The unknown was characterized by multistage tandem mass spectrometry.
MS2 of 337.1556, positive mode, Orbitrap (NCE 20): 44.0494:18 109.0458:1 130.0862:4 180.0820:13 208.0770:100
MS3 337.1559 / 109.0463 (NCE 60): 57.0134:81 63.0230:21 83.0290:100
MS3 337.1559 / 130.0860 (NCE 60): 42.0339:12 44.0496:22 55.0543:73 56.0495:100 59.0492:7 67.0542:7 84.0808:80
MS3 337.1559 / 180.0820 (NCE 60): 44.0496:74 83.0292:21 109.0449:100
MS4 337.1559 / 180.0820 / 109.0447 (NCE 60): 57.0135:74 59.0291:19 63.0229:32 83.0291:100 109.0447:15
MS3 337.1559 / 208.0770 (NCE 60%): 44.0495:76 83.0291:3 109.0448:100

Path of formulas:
C17H22FN2O4+, minus C11H10FNO2 gives C6H12NO2+
C17H22FN2O4+, minus C7H11NO3 gives C10H11FNO+, minus C3H5NO gives C7H6F+
C17H22FN2O4+, minus C6H11NO2 gives C11H11FNO2+
Adduct: [M+H]+
Formula: C17H21FN2O4
Smiles: CN(CC(=O)N1CCCC(C(=O)O)C1)C(=O)Cc1ccccc1F
